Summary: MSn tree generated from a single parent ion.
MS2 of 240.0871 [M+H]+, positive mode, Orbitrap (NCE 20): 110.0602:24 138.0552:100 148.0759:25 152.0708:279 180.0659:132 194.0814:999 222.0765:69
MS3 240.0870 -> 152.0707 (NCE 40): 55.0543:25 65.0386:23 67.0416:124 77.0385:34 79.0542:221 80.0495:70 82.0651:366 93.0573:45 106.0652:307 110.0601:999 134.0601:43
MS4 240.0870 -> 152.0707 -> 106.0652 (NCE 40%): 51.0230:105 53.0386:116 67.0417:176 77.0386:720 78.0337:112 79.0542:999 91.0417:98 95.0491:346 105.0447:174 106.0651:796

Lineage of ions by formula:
C11H14NO5+ -(C3H4O3)-> C8H10NO2+ -(CH2O2)-> C7H8N+
FORMULA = C11H13NO5
CLASS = Organic oxygen compounds > Organooxygen compounds > Carbonyl compounds
SMILES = CC(=O)c1[nH]cc(CCC(=O)O)c1CC(=O)O
